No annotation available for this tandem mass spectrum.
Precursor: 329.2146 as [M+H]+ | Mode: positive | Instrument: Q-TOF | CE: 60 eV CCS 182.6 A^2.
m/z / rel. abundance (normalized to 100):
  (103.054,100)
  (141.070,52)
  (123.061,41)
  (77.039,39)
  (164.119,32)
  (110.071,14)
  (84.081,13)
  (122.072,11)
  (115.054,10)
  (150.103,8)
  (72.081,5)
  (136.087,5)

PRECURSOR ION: C19H26FN4+
FORMULA: C19H25FN4
SMILES: CC(c1ccc(F)cc1)N1CCN(c2cc(C3(C)CC3)n[nH]2)CC1
